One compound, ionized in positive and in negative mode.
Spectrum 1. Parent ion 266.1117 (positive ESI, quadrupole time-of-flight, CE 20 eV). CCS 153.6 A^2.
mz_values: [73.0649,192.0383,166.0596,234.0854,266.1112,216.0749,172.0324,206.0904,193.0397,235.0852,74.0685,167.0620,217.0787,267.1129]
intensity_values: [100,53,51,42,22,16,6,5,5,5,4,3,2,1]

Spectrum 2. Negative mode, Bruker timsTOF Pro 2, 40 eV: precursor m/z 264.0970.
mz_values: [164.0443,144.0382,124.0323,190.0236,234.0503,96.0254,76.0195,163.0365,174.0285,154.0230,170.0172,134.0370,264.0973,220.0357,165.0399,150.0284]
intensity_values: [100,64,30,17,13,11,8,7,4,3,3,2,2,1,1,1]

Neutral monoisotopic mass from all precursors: 265.1044 from 266.1117 as [M+H]+, 265.1043 from 264.0970 as [M-H]-.
1. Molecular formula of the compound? C10H14F3N3O2
2. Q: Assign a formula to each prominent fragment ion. from the [M+H]+ precursor, 234.0854 C9H11F3N3O+; 216.0749 C9H9F3N3+; 192.0383 C6H5F3N3O+; 166.0596 C5H7F3N3+; 73.0649 C4H9O+
3. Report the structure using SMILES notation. CCC(OC)C(=O)Nc1[nH]nc(C(F)(F)F)c1C
